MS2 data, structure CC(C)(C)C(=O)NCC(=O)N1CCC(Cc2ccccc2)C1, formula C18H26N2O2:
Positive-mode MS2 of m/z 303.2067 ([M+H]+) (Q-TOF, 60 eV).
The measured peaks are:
STRONG, 30-100%:
91.055 [C7H7+],117.070 [C9H9+]
MEDIUM, 5-30%:
103.055 [C8H7+],105.070 [C8H9+],115.055 [C9H7+],116.062 [C9H8+],129.069 [C10H9+],130.078 [C10H10+],131.085 [C10H11+],145.102 [C11H13+],162.128 [C11H16N+]
WEAK, 0-5%:
79.055 [C6H7+],128.062 [C10H8+],143.085 [C11H11+]
CCS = 177.3
